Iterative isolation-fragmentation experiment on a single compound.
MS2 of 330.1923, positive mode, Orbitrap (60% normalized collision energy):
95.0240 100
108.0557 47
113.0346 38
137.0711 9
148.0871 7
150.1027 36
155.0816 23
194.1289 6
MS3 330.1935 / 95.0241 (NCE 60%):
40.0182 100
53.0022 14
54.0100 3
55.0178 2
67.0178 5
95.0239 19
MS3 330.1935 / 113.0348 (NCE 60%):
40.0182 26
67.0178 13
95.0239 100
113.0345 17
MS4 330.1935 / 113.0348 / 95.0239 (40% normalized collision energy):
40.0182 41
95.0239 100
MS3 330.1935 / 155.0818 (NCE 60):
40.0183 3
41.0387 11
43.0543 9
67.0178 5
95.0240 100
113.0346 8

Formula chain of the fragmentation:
C17H24N5O2+, minus C13H21N3O gives C4H3N2O+
Adduct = [M+H]+
Formula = C17H23N5O2
Smiles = CC(C)n1ccc(C(=O)N(C)c2ccc(N3CCOCC3)nc2)n1
